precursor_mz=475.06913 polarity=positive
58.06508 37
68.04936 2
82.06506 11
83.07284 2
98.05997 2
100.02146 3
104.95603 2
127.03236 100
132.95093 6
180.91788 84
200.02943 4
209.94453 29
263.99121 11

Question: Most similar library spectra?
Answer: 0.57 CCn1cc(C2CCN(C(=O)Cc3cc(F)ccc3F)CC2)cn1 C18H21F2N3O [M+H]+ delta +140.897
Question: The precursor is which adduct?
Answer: [M+H]+
Question: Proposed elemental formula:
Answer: C18H23ClN4O3S3
Question: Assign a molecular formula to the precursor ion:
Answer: C18H24ClN4O3S3+
Question: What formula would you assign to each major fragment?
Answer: 180.91788 C4H2ClO2S2+, 127.03236 C5H7N2S+, 58.06508 C3H8N+
Question: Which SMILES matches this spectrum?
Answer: CCN1CCc2nc(NC(=O)C3CCN(S(=O)(=O)c4ccc(Cl)s4)CC3)sc2C1
Question: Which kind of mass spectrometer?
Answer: Orbitrap ID-X
Question: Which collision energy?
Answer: NCE 60%
